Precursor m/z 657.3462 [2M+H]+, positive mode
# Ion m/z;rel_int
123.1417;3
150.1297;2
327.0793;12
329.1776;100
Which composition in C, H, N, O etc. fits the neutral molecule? C18H21FN4O. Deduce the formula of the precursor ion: C36H43F2N8O2+. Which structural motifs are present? amide; benzene ring; piperidine; aryl fluoride. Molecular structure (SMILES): Cc1cccc(C(=O)N2CCCC(c3n[nH]c(C4CC4)n3)C2)c1F. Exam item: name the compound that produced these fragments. 3-(5-cyclopropyl-1H-1,2,4-triazol-3-yl)-1-(2-fluoro-3-methylbenzoyl)piperidine. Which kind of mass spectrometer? Bruker timsTOF Pro 2. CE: 60 eV. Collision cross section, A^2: 266.8.
